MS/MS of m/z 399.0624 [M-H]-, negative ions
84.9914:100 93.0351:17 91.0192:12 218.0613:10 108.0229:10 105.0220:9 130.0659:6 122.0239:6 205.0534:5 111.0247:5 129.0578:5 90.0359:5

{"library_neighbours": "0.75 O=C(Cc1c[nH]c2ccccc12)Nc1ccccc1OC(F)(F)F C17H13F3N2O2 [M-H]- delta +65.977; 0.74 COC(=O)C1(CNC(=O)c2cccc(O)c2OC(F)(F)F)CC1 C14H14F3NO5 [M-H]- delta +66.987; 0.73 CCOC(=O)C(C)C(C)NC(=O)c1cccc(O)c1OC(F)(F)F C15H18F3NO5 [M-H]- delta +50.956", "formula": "C17H15F3N2O4S", "fragments": "93.0351 C6H5O-; 91.0192 C6H3O-; 84.9914 CF3O-", "groups": "phenol, sulfonamide, benzene ring, indole, trifluoromethyl", "smiles": "c1(O)cccc(OC(F)(F)F)c1S(=O)(=O)NCCc1cccc2[nH]ccc12", "instrument": "Bruker timsTOF Pro 2", "collision_energy": "60 eV", "ccs": "184.1"}
